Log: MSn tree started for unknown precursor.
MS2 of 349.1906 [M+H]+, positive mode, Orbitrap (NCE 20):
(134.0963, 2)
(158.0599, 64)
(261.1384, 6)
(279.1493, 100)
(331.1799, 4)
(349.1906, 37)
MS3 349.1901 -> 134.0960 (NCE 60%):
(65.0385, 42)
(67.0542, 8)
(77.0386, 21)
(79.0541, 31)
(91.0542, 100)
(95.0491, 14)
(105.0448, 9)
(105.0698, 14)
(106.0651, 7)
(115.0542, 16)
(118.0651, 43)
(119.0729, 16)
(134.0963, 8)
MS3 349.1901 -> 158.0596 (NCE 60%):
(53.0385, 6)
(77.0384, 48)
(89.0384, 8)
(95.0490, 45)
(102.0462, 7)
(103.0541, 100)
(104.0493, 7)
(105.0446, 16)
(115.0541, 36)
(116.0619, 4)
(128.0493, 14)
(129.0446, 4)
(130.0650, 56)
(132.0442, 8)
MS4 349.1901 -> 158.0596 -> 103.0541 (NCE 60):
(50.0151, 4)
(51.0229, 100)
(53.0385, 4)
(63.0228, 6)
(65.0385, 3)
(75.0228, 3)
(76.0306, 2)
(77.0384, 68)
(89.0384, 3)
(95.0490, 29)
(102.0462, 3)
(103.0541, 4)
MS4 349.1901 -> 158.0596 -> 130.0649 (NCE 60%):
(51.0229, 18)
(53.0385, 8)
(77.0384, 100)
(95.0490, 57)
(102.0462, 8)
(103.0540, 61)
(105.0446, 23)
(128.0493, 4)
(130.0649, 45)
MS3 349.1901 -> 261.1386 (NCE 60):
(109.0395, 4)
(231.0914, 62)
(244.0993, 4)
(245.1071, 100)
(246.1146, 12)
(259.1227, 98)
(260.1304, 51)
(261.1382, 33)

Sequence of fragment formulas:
C22H25N2O2+ -(C13H13NO2)-> C9H12N+
C22H25N2O2+ -(C12H17NO)-> C10H8NO+ -(C2HNO)-> C8H7+
C22H25N2O2+ -(C12H17NO)-> C10H8NO+ -(CO)-> C9H8N+
C22H25N2O2+ -(C4H8O2)-> C18H17N2+
1. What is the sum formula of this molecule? C22H24N2O2
2. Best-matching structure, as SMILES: CCCC(=O)N(Cc1cc2ccccc2[nH]c1=O)c1ccc(C)c(C)c1
